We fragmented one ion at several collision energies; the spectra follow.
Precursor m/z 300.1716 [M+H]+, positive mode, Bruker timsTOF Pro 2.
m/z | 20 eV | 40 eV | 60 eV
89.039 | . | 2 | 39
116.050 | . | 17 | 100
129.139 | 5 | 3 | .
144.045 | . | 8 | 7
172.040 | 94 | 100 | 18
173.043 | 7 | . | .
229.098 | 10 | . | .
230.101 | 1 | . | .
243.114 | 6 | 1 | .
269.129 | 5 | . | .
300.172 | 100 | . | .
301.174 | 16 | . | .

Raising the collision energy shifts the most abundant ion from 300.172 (C17H22N3O2+) to 116.050 (C8H6N+).
{"fragments": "229.098 C13H13N2O2+, 172.040 C10H6NO2+, 116.050 C8H6N+", "formula": "C17H21N3O2", "smiles": "CC1CN(C(=O)c2cccc3ccc(O)nc23)CC(C)N1C"}
